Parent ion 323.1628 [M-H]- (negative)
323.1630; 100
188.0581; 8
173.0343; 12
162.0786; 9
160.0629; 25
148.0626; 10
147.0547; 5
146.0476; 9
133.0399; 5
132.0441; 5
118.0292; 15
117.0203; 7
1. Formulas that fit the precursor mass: C17H20N6O (+0.7 ppm), C13H25FN2O6 (+1.3 ppm), C14H29FN2OS2 (-1.4 ppm), C17H28N2S2 (+2.1 ppm), C15H30FO2PS (+3.9 ppm); 33 CHNOPSFCl formulas within 10 ppm
2. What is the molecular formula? C17H20N6O
3. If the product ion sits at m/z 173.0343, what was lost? C10H16N
4. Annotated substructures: amide, benzene ring, imidazole, pyrimidine
5. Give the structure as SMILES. N(CC(C)c1ccccc1)C(=O)CN(C)c1ncnc2nc[nH]c12
6. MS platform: Bruker timsTOF Pro 2
7. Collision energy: 20/40/60 eV combined
8. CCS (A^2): 173.0
